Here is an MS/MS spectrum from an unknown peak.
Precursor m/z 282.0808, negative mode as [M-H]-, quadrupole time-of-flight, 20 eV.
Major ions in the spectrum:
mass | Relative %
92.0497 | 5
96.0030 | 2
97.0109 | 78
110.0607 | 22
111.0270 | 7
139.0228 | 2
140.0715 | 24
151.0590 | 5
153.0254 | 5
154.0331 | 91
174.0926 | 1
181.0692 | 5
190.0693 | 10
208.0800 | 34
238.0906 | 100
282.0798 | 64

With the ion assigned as [M-H]-, the free molecule has mass 282.0808 + 1.0073 = 283.0881.
Accurate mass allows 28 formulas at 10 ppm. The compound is C13H17NO4S (+0.9 ppm, 6 rings plus double bonds).
Given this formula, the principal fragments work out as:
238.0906 C12H16NO2S-, loss of carbon dioxide (CO2)
208.0800 C11H14NOS-, loss of C2H2O3
190.0693 C11H12NS-, loss of C2H4O4
154.0331 C7H8NOS-, loss of C6H8O3
140.0715 C7H10NO2-, loss of C6H6O2S
110.0607 C6H8NO-, loss of C7H8O3S
97.0109 C5H5S-, loss of C8H11NO4
Answer: 2-[1-(5-methylthiophen-2-yl)-N-(oxan-4-yl)formamido]acetic acid; C13H17NO4S; Cc1ccc(C(=O)N(CC(=O)O)C2CCOCC2)s1
